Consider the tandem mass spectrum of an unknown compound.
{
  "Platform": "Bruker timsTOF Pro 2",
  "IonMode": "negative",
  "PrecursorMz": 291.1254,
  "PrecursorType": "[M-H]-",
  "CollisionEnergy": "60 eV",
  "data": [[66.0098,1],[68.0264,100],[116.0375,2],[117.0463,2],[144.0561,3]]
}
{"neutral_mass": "292.1324", "formula": "C17H16N4O", "rdbe": "12", "name": "N-(2,5-dimethylphenyl)-3-(1H-1,2,4-triazol-1-yl)benzamide", "smiles": "Cc1ccc(C)c(NC(=O)c2cccc(-n3cncn3)c2)c1"}
